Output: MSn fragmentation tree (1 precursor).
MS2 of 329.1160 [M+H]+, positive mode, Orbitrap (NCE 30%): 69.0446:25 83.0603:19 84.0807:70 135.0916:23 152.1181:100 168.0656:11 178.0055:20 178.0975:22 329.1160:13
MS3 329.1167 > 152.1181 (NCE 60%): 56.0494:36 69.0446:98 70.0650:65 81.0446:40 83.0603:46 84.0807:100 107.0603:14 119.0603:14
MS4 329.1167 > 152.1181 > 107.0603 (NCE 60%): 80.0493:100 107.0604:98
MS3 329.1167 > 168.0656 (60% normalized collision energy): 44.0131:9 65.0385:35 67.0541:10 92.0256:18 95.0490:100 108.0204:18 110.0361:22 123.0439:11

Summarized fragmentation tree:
C17H18ClN4O+ -(C9H4ClNO)-> C8H14N3+ -(C2H7N)-> C6H7N2+
{"formula": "C17H17ClN4O", "smiles": "O=C(c1cc2cc(Cl)ccc2[nH]1)N1CCCCC1c1ncc[nH]1"}
